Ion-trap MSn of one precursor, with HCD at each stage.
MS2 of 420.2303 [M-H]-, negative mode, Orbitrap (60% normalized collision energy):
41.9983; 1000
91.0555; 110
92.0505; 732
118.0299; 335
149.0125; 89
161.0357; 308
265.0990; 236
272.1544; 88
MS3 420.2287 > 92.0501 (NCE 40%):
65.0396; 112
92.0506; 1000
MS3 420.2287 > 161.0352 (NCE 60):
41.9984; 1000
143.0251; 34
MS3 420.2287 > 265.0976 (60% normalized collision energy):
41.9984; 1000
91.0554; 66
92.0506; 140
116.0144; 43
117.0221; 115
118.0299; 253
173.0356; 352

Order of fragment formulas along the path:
C25H30N3O3- -(C19H24N2O3)-> C6H6N-
C25H30N3O3- -(C17H25NO)-> C8H5N2O2-
C25H30N3O3- -(C9H17NO)-> C16H13N2O2-
formula: C25H31N3O3
smiles: O=C(NCCc1ccccc1)c1ccc(NC(=O)N2CCC(C3CCOCC3)C2)cc1
